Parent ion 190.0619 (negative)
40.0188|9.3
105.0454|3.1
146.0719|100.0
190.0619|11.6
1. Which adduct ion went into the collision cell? [M-H]-
2. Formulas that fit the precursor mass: C9H9N3O2 (-1.6 ppm)
3. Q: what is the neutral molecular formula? C9H9N3O2
4. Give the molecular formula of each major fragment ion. 146.0719 C8H8N3-
5. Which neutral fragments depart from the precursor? CO2 (carbon dioxide) to 146.0719
6. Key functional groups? carboxylic acid, pyrazole
7. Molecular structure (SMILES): Cn1cccc1-c1cc(C(=O)O)[nH]n1
8. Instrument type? Orbitrap ID-X
9. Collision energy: NCE 15
